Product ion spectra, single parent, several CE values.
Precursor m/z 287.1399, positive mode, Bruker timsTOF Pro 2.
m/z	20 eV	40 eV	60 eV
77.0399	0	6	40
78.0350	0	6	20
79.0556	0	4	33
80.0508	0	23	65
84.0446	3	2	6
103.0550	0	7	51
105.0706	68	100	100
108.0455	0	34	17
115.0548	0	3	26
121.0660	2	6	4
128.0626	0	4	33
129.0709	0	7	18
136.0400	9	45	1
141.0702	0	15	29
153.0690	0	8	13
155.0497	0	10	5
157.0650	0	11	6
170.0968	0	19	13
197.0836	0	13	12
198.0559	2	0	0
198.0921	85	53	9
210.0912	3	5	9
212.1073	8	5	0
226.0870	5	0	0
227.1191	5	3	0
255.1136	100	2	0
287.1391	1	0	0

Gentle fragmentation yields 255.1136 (C15H15N2O2+) as the main ion, while stronger fragmentation makes 105.0706 (C8H9+) the main ion.
Q: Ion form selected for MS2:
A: [M+H]+
Q: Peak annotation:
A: 255.1136 C15H15N2O2+, 136.0400 C7H6NO2+, 115.0548 C9H7+, 108.0455 C6H6NO+, 105.0706 C8H9+, 103.0550 C8H7+, 80.0508 C5H6N+, 79.0556 C6H7+
Q: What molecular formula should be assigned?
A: C16H18N2O3
Q: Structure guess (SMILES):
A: COCc1cccc(CNC(=O)c2ccn(C)c(=O)c2)c1
